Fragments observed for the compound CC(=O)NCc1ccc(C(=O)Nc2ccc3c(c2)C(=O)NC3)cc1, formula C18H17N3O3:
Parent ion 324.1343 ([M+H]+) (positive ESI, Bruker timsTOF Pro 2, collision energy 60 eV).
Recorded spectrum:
+++ > 30 %: 89.039 [C7H5+], 90.047 [C7H6+], 118.042. ++ 5–30 %: 105.034 [C7H5O+], 106.066 [C7H8N+], 119.049 [C8H7O+], 134.060 [C8H8NO+], 180.081 [C13H10N+], 193.089 [C14H11N+], 237.103 [C15H13N2O+]. + ≤ 5 %: 77.039 [C6H5+], 79.054 [C6H7+], 107.050 [C7H7O+], 176.070 [C10H10NO2+], 179.074 [C13H9N+], 181.088.
CCS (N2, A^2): 172.4
